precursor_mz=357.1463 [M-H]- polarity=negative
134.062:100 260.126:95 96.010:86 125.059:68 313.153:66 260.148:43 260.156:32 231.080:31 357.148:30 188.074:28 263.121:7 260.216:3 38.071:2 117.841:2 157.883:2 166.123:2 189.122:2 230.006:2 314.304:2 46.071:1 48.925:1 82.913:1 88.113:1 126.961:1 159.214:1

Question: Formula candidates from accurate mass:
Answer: C19H22N2O5 (+2.0 ppm), C17H27FN2OS2 (-3.7 ppm), C12H27FN4O3S2 (+7.6 ppm), C16H23F5O3 (-8.8 ppm); 73 CHNOPSFCl formulas within 10 ppm
Question: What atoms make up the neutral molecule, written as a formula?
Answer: C19H22N2O5
Question: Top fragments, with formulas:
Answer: 260.156 C15H20N2O2-, 188.074 C11H10NO2-, 134.062 C8H8NO-, 96.010 C4H2NO2-
Question: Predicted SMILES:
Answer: O=C1CC(Cc2ccc(C(=O)NC3CCC(C(=O)O)CC3)cc2)C(=O)N1
Question: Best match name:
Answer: 4-{4-[(2,5-dioxopyrrolidin-3-yl)methyl]benzamido}cyclohexane-1-carboxylic acid
Question: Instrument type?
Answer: Bruker timsTOF Pro 2
Question: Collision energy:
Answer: 40 eV
Question: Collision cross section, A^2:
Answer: 205.8
